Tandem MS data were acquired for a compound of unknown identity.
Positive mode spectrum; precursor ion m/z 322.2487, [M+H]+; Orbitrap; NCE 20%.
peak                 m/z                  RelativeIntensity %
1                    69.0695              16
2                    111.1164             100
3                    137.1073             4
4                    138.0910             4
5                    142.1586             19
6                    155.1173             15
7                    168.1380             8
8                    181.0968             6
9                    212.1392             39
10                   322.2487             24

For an [M+H]+ ion, the uncharged species has mass 322.2487 - 1.0073 = 321.2414 Da.
5 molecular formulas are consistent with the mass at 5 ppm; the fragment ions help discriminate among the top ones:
C18H31N3O2 -0.6 ppm, 100%
C11H31N9S -2.8 ppm, 85%
C11H28FN9O +4.2 ppm, 75%
Evidence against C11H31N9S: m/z 168.1380 is matched only by C10H18NO+ from C18H31N3O2.
Fragment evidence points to C18H31N3O2; deviation -0.6 ppm, 5 rings plus double bonds.
Observed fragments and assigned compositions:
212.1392 C10H18N3O2+, loss of C8H14
181.0968 C9H13N2O2+, loss of C9H19N
168.1380 C10H18NO+, loss of C8H14N2O
155.1173 C8H15N2O+, loss of C10H17NO
142.1586 C9H20N+, loss of C9H12N2O2
138.0910 C8H12NO+, loss of C10H20N2O
137.1073 C8H13N2+, loss of C10H19NO2
111.1164 C8H15+, loss of C10H17N3O2
69.0695 C5H9+, loss of C13H23N3O2
Annotated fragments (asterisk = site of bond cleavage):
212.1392 *N(C)C(=O)NCC(C)c1c(C)noc1C
181.0968 *C(=O)NCC(C)c1c(C)noc1C
168.1380 *C(=O)N(C)C1CCC(C)(C)CC1
155.1173 *NCC(C)c1c(C)noc1C
This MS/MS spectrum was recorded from Cc1noc(C)c1C(C)CNC(=O)N(C)C1CCC(C)(C)CC1, which has the formula C18H31N3O2.
